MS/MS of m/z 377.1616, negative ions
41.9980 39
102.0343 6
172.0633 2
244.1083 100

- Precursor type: [M-H]-
- Which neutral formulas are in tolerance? C13H23F5N4O3 (-0.4 ppm), C21H22N4O3 (-0.8 ppm), C16H23ClN8O (+1.4 ppm), C10H25ClF2N8O3 (-4.6 ppm), C15H27ClN4O5 (+5.0 ppm); 43 CHNOPSFCl formulas within 5 ppm
- What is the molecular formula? C21H22N4O3
- Any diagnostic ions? 41.9980 = cyanate
- Proposed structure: CCOc1ncc(C)c2c1C(c1ccc(C#N)cc1OC)C(C(N)=O)=C(C)N2
- Which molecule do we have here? Finerenone
- MS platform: Orbitrap ID-X
- Energy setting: merged NCE 15/20/60
